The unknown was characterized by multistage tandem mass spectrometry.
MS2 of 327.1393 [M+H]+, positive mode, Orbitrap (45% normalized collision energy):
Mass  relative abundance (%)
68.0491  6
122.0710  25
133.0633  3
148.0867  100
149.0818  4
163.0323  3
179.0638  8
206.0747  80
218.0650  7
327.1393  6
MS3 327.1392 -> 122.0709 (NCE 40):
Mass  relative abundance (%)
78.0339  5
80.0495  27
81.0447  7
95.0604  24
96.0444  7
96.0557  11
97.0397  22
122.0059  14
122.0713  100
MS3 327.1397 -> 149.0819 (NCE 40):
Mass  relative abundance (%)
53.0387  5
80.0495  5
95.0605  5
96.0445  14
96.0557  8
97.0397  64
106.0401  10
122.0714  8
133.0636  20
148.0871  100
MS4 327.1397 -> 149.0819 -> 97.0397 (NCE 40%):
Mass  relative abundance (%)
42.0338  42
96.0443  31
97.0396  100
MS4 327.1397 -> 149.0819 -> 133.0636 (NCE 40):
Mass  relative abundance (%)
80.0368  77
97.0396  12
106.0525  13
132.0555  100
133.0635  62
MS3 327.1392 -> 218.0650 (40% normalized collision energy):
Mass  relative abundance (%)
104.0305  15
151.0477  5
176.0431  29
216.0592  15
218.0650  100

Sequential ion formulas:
C16H19N6S+ -(C10H11N3S)-> C6H8N3+
C16H19N6S+ -(C9H10N2S)-> C7H9N4+ -(H2N)-> C7H7N3+
formula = C16H18N6S
smiles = CCc1nc(N2CCN(c3ncccn3)CC2)c2ccsc2n1
